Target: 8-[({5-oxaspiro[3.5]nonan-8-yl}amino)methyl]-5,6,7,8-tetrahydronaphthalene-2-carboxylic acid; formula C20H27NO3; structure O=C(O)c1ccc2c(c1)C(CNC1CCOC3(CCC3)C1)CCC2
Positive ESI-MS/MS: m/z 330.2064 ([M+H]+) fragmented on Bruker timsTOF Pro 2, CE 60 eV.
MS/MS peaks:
172.113:19[C12H14N+] 171.082:16[C12H11O+] 145.102:54[C11H13+] 143.086:28[C11H11+] 130.078:46[C10H10+] 129.070:28[C10H9+] 128.063:39[C10H8+] 127.055:6[C10H7+] 117.071:100[C9H9+] 115.055:37[C9H7+] 105.071:47[C8H9+] 103.055:10[C8H7+] 95.086:11[C7H11+] 91.055:68[C7H7+] 77.040:6[C6H5+] 67.055:5[C5H7+]
Collision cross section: 180.0
